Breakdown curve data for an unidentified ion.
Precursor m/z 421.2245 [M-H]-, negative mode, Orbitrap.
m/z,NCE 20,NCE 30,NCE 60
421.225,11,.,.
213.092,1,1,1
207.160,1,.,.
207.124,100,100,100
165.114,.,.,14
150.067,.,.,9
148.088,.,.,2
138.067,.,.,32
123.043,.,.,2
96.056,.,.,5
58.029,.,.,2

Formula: C24H30N4O3
Smiles: C(=O)(Cc1coc2cc(C)c(C(C)C)cc12)N1CCCC(c2[nH]ncc2NC(C)=O)C1
